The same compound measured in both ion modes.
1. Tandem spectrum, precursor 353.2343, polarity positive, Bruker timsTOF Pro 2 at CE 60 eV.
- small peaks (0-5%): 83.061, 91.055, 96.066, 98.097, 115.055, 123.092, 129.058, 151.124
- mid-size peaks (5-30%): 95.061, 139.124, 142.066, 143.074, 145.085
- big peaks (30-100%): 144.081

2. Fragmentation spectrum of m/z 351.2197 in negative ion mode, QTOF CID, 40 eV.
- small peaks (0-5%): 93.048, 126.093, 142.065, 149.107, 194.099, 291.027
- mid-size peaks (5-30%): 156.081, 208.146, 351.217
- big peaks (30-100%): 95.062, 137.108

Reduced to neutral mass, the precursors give 352.2270 from 353.2343 as [M+H]+, 352.2270 from 351.2197 as [M-H]-.
{"formula": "C21H28N4O", "fragments": "from the [M-H]- precursor, 208.146 C11H18N3O-, 156.081 C11H10N-, 142.065 C10H8N-, 137.108 C8H13N2-, 95.062 C5H7N2-", "smiles": "Cc1cccc2c(CCC(=O)NCC(c3ccnn3C)C(C)C)c[nH]c12"}
